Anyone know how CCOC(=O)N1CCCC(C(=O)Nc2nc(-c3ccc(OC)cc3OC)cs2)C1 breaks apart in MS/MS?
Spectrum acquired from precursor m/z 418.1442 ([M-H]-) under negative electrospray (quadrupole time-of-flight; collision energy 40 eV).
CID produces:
152.084 11
173.036 5
178.009 8
224.104 100
235.054 6
346.123 8
403.122 16
418.144 16
